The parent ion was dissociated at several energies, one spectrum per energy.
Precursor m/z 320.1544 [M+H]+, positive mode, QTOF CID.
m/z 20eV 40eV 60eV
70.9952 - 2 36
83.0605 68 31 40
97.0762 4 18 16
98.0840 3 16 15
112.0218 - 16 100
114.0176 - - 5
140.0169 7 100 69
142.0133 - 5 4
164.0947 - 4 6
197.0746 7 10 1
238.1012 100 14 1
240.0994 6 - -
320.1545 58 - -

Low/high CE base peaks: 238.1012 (C11H16N3OS+) / 112.0218 (C5H6NS+).
Fragment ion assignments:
238.1012 C11H16N3OS+; 140.0169 C6H6NOS+; 112.0218 C5H6NS+; 98.0840 C5H10N2+; 97.0762 C5H9N2+; 83.0605 C4H7N2+
What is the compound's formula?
C15H21N5OS
Canonical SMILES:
Cc1nc(C)c(C(=O)N2CCN(C)C(c3nccn3C)C2)s1
Name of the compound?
4-(2,4-dimethyl-1,3-thiazole-5-carbonyl)-1-methyl-2-(1-methyl-1H-imidazol-2-yl)piperazine
